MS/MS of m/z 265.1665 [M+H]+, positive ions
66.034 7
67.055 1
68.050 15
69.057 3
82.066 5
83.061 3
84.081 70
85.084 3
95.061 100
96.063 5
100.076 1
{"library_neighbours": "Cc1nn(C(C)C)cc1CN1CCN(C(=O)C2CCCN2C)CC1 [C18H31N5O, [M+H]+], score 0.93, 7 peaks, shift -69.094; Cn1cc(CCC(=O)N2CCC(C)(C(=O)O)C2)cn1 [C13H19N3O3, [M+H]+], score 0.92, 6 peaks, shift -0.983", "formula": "C13H20N4O2", "fragments": "95.061 C5H7N2+, 84.081 C5H10N+, 82.066 C5H8N+, 68.050 C4H6N+, 66.034 C4H4N+", "smiles": "CC(=O)N1CCC(C)(C(=O)NCc2c[nH]nc2C)C1", "instrument": "Bruker timsTOF Pro 2", "collision_energy": "60 eV", "ccs": "158.1"}
